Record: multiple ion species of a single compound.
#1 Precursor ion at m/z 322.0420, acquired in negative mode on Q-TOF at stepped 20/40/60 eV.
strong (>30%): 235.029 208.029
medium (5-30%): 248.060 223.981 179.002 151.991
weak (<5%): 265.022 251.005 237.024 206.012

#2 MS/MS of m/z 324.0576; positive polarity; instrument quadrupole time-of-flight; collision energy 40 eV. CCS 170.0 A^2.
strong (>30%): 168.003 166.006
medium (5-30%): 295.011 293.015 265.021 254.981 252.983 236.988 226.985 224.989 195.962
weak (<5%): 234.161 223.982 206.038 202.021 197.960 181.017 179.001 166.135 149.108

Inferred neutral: 323.0493 from 322.0420 as [M-H]-, 323.0503 from 324.0576 as [M+H]+
FORMULA	C14H14ClN3O2S
FRAGMENTS	from the [M+H]+ precursor, 293.015 C13H10ClN2O2S+, 252.983 C10H6ClN2O2S+, 236.988 C10H6ClN2OS+, 224.989 C9H6ClN2OS+, 195.962 C8H3ClNOS+
SMILES	c1cc2nc(SCC(=O)NC)n(CC=C)c(=O)c2cc1Cl
